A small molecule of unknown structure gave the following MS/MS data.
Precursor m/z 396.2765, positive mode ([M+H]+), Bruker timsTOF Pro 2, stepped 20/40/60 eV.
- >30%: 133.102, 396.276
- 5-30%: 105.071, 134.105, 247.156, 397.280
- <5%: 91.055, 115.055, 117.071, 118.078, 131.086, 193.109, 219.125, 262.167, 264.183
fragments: 247.156 C13H19N4O+; 133.102 C10H13+; 105.071 C8H9+
formula: C23H33N5O
groups: secondary amine, aniline nitrogen, benzene ring, piperidine, morpholine, pyrimidine
name: 1-[6-(morpholin-4-yl)pyrimidin-4-yl]-N-[(2,4,6-trimethylphenyl)methyl]piperidin-3-amine
smiles: Cc1cc(C)c(CNC2CCCN(c3cc(N4CCOCC4)ncn3)C2)c(C)c1
